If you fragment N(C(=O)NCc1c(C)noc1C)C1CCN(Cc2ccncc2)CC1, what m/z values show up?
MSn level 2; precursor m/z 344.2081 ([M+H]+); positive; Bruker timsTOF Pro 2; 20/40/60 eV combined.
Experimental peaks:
strong (>30%): 344.209 [C18H26N5O2+] 218.130 [C12H16N3O+] 175.124 [C11H15N2+]
medium (5-30%): 192.151 [C11H18N3+] 92.050 [C6H6N+] 121.077 [C7H9N2+] 110.061 [C6H8NO+]
weak (<5%): 147.100 80.051 [C5H6N+] 235.156 [C12H19N4O+] 127.087 [C6H11N2O+] 98.061 [C5H8NO+]
CCS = 184.1
